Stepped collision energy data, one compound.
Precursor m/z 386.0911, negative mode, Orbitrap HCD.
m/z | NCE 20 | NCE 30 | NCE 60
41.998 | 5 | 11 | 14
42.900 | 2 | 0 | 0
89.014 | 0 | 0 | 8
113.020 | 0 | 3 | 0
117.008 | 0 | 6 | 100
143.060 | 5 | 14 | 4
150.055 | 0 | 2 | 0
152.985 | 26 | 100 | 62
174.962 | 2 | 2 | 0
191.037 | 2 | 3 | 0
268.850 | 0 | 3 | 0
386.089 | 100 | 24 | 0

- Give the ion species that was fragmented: [M-H]-
- Formula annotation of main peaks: 152.985 C6H2ClN2O-, 143.060 C9H7N2-, 41.998 CNO-
- Composition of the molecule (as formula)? C19H18ClN3O4
- Resolved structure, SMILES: O=C1Nc2nc(Cl)ccc2C2(CCN(C(=O)OCc3ccccc3)CC2)O1
